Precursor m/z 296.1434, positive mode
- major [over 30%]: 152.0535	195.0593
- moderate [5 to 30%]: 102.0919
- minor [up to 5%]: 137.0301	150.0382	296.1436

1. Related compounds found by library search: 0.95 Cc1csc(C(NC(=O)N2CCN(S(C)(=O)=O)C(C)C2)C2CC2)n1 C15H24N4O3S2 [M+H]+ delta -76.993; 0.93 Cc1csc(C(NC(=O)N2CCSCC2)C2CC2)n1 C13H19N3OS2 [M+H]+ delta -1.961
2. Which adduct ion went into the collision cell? [M+H]+
3. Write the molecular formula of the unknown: C14H21N3O2S
4. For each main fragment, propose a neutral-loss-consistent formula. 195.0593 C9H11N2OS+, 152.0535 C8H10NS+, 150.0382 C8H8NS+, 102.0919 C5H12NO+
5. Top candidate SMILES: Cc1cnc(C(NC(=O)N2CCOCC2C)C2CC2)s1
6. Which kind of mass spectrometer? Bruker timsTOF Pro 2
7. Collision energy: 20 eV
8. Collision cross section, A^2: 169.7
